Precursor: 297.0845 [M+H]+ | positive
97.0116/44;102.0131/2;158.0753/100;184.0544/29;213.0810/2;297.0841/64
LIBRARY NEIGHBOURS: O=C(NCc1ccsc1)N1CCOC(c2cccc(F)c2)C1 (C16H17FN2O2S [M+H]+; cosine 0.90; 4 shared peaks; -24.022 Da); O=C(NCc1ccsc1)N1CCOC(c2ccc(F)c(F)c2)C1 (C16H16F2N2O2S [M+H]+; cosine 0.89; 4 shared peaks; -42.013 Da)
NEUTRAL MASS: 296.0766
CANDIDATE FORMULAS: C11H15ClF6 (+1.9 ppm), C12H16N4OS2 (+2.3 ppm), C12H16F3O3P (-5.7 ppm); 55 CHNOPSFCl formulas within 10 ppm
FORMULA: C12H16N4OS2
SMILES: C(NC(=O)Nc1nnc(C(C)(C)C)s1)c1cccs1
INSTRUMENT: Bruker timsTOF Pro 2
COLLISION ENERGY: 20 eV
CCS: 170.9
